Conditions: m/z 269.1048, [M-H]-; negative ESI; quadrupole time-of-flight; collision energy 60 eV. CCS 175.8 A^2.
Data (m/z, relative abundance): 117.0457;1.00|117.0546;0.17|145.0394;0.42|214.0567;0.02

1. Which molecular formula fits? C14H14N4O2
2. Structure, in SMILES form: Cn1ccc(C(=O)NCc2ccc3[nH]c(=O)[nH]c3c2)c1
